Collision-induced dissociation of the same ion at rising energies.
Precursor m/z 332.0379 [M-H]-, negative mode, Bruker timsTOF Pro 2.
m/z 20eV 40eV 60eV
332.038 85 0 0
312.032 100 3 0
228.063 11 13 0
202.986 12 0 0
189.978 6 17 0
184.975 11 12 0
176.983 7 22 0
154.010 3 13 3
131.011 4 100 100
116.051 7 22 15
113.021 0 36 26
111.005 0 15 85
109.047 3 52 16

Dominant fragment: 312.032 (C14H9F3NO2S-) at low energy, 131.011 (C6H2F3-) at high energy.
Q: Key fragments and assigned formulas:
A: 312.032 C14H9F3NO2S-; 202.986 C7H3F2NO2S-; 189.978 C6H2F2NO2S-; 184.975 C7HF2NOS-; 176.983 C6H3F2O2S-; 131.011 C6H2F3-; 116.051 C8H6N-; 113.021 C6H3F2-
Q: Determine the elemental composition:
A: C14H11F4NO2S
Q: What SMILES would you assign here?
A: c1(F)ccc(S(=O)(=O)NCCc2ccccc2F)c(F)c1F
Q: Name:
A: 2,3,4-trifluoro-N-[2-(2-fluorophenyl)ethyl]benzene-1-sulfonamide
